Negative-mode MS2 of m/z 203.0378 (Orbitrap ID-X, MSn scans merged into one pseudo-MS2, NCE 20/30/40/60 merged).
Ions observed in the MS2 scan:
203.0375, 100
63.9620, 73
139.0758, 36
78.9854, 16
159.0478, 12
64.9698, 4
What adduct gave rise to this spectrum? [M-H]-
Assigned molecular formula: C8H12O4S
Q: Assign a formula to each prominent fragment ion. 159.0478 C7H11O2S-; 139.0758 C8H11O2-; 78.9854 CH3O2S-; 64.9698 HO2S-; 63.9620 O2S-
Which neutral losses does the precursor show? CO2 (carbon dioxide) to 159.0478; O2S (sulfur dioxide) to 139.0758
Note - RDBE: 3
Anyone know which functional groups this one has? carboxylic acid; sulfone
What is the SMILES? O=C(O)C12CCC(C1)S(=O)(=O)CC2
